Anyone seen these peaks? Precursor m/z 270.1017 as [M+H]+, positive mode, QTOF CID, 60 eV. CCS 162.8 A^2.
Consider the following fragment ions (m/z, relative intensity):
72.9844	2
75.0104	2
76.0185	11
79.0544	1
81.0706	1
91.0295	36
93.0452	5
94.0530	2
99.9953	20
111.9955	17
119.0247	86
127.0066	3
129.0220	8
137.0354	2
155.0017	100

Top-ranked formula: C12H16ClN3O2. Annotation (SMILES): CC1(CO)CCCN1C(=O)Nc1cncc(Cl)c1.
